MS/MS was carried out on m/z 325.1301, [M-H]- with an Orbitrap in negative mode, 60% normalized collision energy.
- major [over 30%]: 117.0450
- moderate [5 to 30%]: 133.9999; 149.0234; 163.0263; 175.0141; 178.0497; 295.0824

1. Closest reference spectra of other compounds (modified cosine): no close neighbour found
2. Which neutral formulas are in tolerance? C17H26O2S2 (-0.1 ppm), C12H19ClN8O (+1.0 ppm), C17H18N4O3 (-1.6 ppm), C9H20ClFN8O2 (-2.5 ppm), C10H24ClN6O2P (-4.0 ppm); 24 CHNOPSFCl formulas within 5 ppm
3. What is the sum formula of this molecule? C17H18N4O3
4. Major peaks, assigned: 295.0824 C15H11N4O3-, 149.0234 C8H5O3-
5. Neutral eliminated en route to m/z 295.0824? C2H6
6. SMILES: c1(-c2nnn(-c3ccccc3)c2N)cc(OC)c(OC)c(OC)c1
